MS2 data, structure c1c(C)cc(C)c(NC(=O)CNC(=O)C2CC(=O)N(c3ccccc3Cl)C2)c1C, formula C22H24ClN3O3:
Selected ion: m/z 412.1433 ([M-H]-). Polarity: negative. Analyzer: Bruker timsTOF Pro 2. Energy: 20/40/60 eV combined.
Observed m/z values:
+ [up to 5%]: 94.029 [C5H4NO-] / 96.045 [C5H6NO-] / 134.098 [C9H12N-]
++ [5 to 30%]: 84.009 [C3H2NO2-] / 112.040 [C5H6NO2-] / 124.040 [C6H6NO2-] / 126.011 [C6H5ClN-]
+++ [over 30%]: 98.025 [C4H4NO2-] / 273.125 [C15H17N2O3-] / 285.124 [C16H17N2O3-]
